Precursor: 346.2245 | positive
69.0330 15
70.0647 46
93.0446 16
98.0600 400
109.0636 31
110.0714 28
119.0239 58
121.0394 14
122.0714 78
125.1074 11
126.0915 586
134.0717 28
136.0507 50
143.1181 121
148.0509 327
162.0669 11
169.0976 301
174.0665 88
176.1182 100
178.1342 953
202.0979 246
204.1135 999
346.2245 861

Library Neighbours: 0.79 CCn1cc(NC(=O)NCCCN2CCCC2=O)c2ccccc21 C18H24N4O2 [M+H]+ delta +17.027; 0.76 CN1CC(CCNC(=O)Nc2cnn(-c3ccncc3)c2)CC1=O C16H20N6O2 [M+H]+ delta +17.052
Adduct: [M+H]+
Formula: C18H27N5O2
Fragments: 204.1135 C11H14N3O+; 178.1342 C10H16N3+; 148.0509 C7H6N3O+; 126.0915 C7H12NO+; 98.0600 C5H8NO+
Groups: lactam, urea, pyridine, piperidine
Smiles: O=C(NCCCN1CCCC1=O)Nc1ccc(N2CCCCC2)nc1
Name: 3-[3-(2-oxopyrrolidin-1-yl)propyl]-1-[6-(piperidin-1-yl)pyridin-3-yl]urea
Instrument: Bruker timsTOF Pro 2
Collision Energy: 20/40/60 eV combined
Ccs: 192.2
